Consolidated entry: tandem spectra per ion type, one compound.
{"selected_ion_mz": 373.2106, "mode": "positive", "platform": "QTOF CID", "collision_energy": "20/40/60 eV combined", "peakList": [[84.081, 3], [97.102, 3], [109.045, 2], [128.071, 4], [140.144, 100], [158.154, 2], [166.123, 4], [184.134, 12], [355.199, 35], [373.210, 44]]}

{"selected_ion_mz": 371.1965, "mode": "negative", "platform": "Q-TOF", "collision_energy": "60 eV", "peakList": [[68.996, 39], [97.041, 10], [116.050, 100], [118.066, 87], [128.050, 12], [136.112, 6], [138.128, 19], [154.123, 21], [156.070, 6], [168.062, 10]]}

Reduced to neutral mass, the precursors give 372.2033 from 373.2106 as [M+H]+; 372.2038 from 371.1965 as [M-H]-.
1. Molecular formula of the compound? C19H27F3N2O2
2. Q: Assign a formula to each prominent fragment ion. from the [M+H]+ precursor, 355.199 C19H26F3N2O+, 184.134 C10H18NO2+, 166.123 C10H16NO+, 140.144 C9H18N+, 128.071 C6H10NO2+
3. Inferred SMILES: CC(C)(C)C1CCN(C(=O)NC(Cc2ccccc2)C(F)(F)F)CC1O
